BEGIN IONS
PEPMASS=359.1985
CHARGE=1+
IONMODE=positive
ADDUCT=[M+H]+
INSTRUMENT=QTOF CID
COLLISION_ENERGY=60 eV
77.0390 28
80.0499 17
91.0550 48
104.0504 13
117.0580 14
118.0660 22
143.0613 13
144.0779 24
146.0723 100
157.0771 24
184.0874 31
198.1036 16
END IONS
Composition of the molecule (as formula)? C21H22N6
Is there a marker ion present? 77.0390 = phenyl
Best-matching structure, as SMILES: CCc1c(NCc2nncn2-c2ccccc2)cnn1-c1ccccc1C
